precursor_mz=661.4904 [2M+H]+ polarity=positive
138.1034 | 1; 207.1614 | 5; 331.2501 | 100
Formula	C19H30N4O
Precursor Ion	C38H61N8O2+
Fragments	331.2501 C19H31N4O+, 207.1614 C11H19N4+
Smiles	O=C(C1CCCCCC1)N1CCCC1c1nnc2n1CCCCC2
Name	1-cycloheptanecarbonyl-2-{5H,6H,7H,8H,9H-[1,2,4]triazolo[4,3-a]azepin-3-yl}pyrrolidine
Instrument	Bruker timsTOF Pro 2
Collision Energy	40 eV
Ccs	262.3
